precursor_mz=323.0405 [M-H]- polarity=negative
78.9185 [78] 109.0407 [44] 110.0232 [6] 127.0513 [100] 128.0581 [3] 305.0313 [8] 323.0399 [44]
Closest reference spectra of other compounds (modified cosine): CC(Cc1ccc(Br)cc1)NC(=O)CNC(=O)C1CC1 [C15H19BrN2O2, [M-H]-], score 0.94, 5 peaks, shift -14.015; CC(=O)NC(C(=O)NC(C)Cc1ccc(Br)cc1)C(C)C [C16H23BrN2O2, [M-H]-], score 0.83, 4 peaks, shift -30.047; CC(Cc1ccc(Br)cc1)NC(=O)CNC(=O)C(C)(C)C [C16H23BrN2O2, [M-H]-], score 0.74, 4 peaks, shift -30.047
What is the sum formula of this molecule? C14H17BrN2O2
Top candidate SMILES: CC(CNC(=O)C1CC1C(N)=O)c1ccc(Br)cc1
Instrument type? Bruker timsTOF Pro 2
Energy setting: 20/40/60 eV combined
CCS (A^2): 172.8
